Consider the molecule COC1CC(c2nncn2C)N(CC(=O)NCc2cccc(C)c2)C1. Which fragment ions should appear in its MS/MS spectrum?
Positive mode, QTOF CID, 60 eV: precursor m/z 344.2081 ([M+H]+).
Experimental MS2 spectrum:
+ <5% | 84.0452
++ 5-30% | 77.0392 79.0547 103.0544
+++ >30% | 105.0701
CCS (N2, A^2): 190.0
